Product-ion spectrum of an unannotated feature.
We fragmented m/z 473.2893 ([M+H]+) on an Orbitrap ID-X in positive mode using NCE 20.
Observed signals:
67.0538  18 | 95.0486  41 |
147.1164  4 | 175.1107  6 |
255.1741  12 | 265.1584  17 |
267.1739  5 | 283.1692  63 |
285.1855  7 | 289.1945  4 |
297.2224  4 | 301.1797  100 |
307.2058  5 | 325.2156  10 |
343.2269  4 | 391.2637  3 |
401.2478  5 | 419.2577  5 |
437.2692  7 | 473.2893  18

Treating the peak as [M+H]+ leaves a neutral of 473.2893 - 1.0073 = 472.2820 Da.
5 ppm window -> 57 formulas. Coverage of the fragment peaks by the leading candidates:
C15H41N10O3PS -0.3 ppm, 73%
C28H40O6 -1.0 ppm, 91%
C19H34F2N10O2 -3.0 ppm, 77%
In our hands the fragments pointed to C28H40O6: -1.0 ppm, RDBE 9.
The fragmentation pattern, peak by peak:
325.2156 C22H29O2+, loss of C6H12O4
301.1797 C19H25O3+, loss of C9H16O3
283.1692 C19H23O2+, loss of C9H18O4
265.1584 C19H21O+, loss of C9H20O5
255.1741 C18H23O+, loss of C10H18O5
95.0486 C6H7O+, loss of C22H34O5
67.0538 C5H7+, loss of C23H34O6
On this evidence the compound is Dihydrowithaferin A (C28H40O6), SMILES C1C(C)=C(CO)C(=O)OC1C(C)C1CCC2C3CC4OC45C(O)CCC(=O)C5(C)C3CCC12C.
Biosynthetic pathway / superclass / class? Terpenoids; Steroids; Ergostane steroids
